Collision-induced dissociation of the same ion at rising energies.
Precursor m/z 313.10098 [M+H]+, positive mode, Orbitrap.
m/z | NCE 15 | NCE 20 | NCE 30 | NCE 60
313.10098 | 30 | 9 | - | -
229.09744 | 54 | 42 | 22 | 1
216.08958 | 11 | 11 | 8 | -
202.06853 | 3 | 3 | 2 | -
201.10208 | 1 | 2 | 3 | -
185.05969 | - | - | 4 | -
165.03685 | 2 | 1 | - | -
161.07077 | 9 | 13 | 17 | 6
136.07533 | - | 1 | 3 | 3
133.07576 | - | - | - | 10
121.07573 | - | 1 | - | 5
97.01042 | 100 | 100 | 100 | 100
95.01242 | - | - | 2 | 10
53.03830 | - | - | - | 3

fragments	229.09744 C13H13N2O2+, 216.08958 C12H12N2O2+, 161.07077 C9H9N2O+, 97.01042 C5H5S+
formula	C17H16N2O2S
smiles	Cc1cc(NCc2cccs2)ccc1NC(=O)c1ccco1
